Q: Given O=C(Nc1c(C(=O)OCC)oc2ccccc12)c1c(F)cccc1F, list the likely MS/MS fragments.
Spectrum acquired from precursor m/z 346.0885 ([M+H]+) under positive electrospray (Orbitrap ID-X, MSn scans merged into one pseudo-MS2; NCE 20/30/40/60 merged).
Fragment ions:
63.0228 44
75.0228 3
93.0133 5
102.0337 4
111.0239 3
113.0196 6
120.0442 3
130.0286 11
141.0144 97
186.0184 23
208.0557 2
228.0619 6
300.0466 100
